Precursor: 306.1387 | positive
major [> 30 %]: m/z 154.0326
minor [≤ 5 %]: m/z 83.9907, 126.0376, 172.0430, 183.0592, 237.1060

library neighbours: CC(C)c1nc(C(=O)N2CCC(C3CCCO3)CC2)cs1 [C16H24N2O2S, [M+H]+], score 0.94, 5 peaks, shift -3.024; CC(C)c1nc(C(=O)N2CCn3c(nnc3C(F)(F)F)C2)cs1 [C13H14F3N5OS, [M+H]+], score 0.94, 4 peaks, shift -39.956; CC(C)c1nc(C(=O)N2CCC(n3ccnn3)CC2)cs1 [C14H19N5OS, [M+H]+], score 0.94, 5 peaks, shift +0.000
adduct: [M+H]+
formula: C14H19N5OS
smiles: CC(C)c1nc(C(=O)N2CCCC(n3cncn3)C2)cs1
name: 1-[2-(propan-2-yl)-1,3-thiazole-4-carbonyl]-3-(1H-1,2,4-triazol-1-yl)piperidine
instrument: Bruker timsTOF Pro 2
collision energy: 40 eV
ccs: 171.0
